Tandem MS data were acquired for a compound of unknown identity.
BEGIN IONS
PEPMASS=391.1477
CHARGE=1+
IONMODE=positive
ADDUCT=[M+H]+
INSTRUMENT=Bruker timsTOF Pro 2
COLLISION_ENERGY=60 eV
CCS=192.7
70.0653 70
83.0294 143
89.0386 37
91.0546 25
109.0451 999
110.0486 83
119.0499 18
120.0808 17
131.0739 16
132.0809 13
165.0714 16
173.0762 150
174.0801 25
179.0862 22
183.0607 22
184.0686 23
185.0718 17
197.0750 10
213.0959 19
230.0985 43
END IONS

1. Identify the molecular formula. C20H23FN2O3S
2. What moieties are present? amide; sulfonamide; benzene ring; pyrrolidine; aryl fluoride
3. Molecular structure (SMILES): Cc1ccc(S(=O)(=O)N2CCCC2)cc1C(=O)N(C)Cc1cccc(F)c1
4. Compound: N-[(3-fluorophenyl)methyl]-N,2-dimethyl-5-(pyrrolidine-1-sulfonyl)benzamide
